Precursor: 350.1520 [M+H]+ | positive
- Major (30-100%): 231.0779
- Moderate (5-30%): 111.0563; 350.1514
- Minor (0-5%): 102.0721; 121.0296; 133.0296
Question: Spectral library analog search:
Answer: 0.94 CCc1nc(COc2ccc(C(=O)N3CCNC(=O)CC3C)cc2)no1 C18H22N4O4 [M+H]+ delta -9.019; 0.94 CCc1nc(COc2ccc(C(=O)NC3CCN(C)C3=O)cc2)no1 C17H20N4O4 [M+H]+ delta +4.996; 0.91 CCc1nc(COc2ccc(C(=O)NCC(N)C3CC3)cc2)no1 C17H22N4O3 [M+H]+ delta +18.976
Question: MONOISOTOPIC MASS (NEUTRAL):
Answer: 349.1438
Question: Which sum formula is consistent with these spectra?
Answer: C17H20FN3O4
Question: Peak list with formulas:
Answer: 102.0721 C5H9FN+
Question: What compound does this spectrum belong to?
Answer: [(2S,4S)-1-{4-[(5-ethyl-1,2,4-oxadiazol-3-yl)methoxy]benzoyl}-4-fluoropyrrolidin-2-yl]methanol
Question: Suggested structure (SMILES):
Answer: CCc1nc(COc2ccc(C(=O)N3CC(F)CC3CO)cc2)no1
Question: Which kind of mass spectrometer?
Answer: Bruker timsTOF Pro 2
Question: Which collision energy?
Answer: 20/40/60 eV combined
Question: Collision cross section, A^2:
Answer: 189.1
